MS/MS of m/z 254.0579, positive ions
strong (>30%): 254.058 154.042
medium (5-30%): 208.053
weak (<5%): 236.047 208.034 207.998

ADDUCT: [M+H]+
FORMULA: C12H12ClNO3
FRAGMENTS: 208.053 C11H11ClNO+, 154.042 C8H9ClN+
SMILES: Cc1ccc(Cl)cc1N1CC(C(=O)O)CC1=O
INSTRUMENT: Orbitrap ID-X
COLLISION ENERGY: NCE 20%
